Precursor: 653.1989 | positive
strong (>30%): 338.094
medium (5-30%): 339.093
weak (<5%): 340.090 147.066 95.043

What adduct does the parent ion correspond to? [2M+Na]+. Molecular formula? C16H17N3O2S. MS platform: Bruker timsTOF Pro 2. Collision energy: 60 eV. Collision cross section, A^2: 234.2.
